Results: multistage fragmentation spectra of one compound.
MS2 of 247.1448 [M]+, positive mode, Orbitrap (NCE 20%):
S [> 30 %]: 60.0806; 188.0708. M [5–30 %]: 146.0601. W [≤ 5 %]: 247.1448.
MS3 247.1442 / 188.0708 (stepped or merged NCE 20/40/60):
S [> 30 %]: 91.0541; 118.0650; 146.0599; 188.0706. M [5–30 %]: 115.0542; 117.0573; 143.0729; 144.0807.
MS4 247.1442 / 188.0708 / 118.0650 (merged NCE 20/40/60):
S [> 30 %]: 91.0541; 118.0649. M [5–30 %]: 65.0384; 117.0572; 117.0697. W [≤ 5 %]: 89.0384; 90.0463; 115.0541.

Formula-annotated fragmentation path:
C14H19N2O2+, minus C3H9N gives C11H10NO2+, minus C3H2O2 gives C8H8N+
Formula: C14H19N2O2+
Class: Organic acids and derivatives > Carboxylic acids and derivatives > Amino acids, peptides, and analogues
Np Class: Alkaloids > Tryptophan alkaloids > Simple indole alkaloids
Name: Hypaphorine
Smiles: C[N+](C)(C)C(Cc1c[nH]c2ccccc12)C(=O)O
